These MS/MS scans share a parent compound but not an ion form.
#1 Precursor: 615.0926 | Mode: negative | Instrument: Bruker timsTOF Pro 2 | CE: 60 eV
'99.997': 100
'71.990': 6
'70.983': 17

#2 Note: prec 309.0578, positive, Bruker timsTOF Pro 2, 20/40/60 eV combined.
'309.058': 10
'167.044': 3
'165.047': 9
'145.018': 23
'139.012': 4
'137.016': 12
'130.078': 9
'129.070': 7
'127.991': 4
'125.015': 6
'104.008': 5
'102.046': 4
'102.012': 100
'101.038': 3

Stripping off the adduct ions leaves 308.0499 from 615.0926 as [2M-H]-; 308.0505 from 309.0578 as [M+H]+.
Which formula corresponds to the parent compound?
C13H13ClN4OS
Can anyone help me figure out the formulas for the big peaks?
from the [2M-H]- precursor, 99.997 C2H2N3S-
Annotated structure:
O=C(Nc1cnns1)NC1(c2ccc(Cl)cc2)CCC1
Identify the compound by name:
3-[1-(4-chlorophenyl)cyclobutyl]-1-(1,2,3-thiadiazol-5-yl)urea
